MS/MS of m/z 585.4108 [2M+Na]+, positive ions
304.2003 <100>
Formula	C15H27N3O2
Instrument	Bruker timsTOF Pro 2
Collision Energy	20/40/60 eV combined
Ccs	243.9
